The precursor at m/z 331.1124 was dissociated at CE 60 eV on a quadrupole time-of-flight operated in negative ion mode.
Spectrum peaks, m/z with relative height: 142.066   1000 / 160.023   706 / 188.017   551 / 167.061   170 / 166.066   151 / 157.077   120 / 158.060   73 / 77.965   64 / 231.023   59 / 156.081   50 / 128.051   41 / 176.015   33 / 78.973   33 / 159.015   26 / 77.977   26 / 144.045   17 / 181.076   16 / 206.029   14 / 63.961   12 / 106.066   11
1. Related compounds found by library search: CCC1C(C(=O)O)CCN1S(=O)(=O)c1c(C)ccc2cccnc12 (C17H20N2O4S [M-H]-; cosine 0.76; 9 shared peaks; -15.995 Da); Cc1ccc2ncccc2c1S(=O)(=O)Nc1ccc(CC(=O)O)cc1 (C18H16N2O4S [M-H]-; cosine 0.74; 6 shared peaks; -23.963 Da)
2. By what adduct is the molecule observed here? [M-H]-
3. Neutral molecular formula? C17H20N2O3S
4. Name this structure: N-{3-hydroxyspiro[3.3]heptan-1-yl}-6-methylquinoline-5-sulfonamide
5. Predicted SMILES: Cc1ccc2ncccc2c1S(=O)(=O)NC1CC(O)C12CCC2
